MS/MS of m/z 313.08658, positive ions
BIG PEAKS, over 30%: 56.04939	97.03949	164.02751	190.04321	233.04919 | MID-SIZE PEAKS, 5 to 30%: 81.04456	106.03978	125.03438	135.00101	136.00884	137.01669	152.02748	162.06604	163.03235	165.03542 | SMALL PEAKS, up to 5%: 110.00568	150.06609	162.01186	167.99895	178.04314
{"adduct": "[M+H]+", "neutral_mass": "312.0793", "formula": "C14H12N6OS", "precursor_ion": "C14H13N6OS+", "groups": "amide, thiophene, pyrimidine", "smiles": "O=C(NC1CN(c2ncnc3ccsc23)C1)c1cnccn1", "instrument": "Orbitrap ID-X", "collision_energy": "NCE 60%"}
